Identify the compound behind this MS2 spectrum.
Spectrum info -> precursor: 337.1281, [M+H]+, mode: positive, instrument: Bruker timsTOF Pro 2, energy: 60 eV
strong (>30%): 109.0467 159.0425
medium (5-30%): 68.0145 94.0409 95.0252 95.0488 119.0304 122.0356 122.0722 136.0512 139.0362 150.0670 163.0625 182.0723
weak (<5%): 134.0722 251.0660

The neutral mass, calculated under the [M+H]+ assumption, is 337.1281 - 1.0073 = 336.1208 Da.
Filtering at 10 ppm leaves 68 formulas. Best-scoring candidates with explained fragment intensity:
C13H16F4N4O2 -0.3 ppm, 99%
C11H13FN10O2 +0.4 ppm, 99%
C14H20F3N2O2P -1.9 ppm, 99%
C16H15F3N4O +3.1 ppm, 100%
C10H17FN6O6 +4.4 ppm, 100%
Fragment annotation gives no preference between C16H15F3N4O and C10H17FN6O6; C16H15F3N4O is the formula (+3.1 ppm, RDBE 10).
Explaining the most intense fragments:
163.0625 C7H7N4O+, loss of C9H9F3
159.0425 C8H6F3+, loss of C8H10N4O
136.0512 C6H6N3O+, loss of C10H10F3N
122.0356 C5H4N3O+, loss of C11H12F3N
Suggested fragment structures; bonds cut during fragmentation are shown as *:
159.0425 *Cc1ccc(C(F)(F)F)cc1
122.0356 *C(=O)c1cncnc1N
Best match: Nc1ncncc1C(=O)N(Cc1ccc(C(F)(F)F)cc1)C1CC1 [C16H15F3N4O]
